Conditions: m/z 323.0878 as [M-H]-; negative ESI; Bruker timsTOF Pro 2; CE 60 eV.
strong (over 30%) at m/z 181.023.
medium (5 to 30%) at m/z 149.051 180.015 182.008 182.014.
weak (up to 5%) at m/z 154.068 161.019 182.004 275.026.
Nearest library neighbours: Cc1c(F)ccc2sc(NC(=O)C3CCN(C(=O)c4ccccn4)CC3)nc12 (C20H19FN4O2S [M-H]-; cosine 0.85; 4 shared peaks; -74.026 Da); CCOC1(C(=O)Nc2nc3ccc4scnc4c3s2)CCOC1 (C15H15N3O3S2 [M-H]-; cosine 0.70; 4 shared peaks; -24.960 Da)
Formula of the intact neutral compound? C15H17FN2O3S
Identify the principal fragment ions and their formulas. 181.023 C8H6FN2S-
Name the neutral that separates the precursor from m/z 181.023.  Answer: C7H10O3
Molecular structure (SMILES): c1(F)ccc2sc(NC(=O)CC(C)CC(=O)OC)nc2c1C
